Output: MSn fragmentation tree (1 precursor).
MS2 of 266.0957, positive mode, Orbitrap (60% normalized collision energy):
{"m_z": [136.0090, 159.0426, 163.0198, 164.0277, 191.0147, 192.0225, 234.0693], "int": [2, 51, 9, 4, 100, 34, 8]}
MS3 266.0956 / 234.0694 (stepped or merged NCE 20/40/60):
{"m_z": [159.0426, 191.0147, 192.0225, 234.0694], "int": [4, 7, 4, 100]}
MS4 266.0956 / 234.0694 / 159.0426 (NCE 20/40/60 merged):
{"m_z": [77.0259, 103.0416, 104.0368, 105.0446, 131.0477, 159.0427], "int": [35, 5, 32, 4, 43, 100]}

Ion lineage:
C12H16N3O2S+, minus CH4O gives C11H12N3OS+, minus C3H7S gives C8H5N3O+
Adduct	[M+H]+
Formula	C12H15N3O2S
Class	Benzimidazoles / 2-benzimidazolylcarbamic acid esters
Smiles	COC(=O)Nc1nc2ccc(SCCC)cc2[nH]1
Name	albendazole
